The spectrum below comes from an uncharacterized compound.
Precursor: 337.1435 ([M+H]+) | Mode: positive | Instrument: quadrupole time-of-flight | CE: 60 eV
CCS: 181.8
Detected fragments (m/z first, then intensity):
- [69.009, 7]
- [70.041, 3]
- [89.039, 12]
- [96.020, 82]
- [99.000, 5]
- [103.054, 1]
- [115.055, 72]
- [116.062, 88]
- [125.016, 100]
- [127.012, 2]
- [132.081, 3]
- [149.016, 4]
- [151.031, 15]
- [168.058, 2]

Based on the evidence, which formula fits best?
C16H21ClN4O2
Groups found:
amide, alcohol, benzene ring, aryl chloride
Substance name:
1-tert-butyl-N-[2-(2-chlorophenyl)-3-hydroxypropyl]-1H-1,2,4-triazole-3-carboxamide
Which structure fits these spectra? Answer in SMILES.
CC(C)(C)n1cnc(C(=O)NCC(CO)c2ccccc2Cl)n1
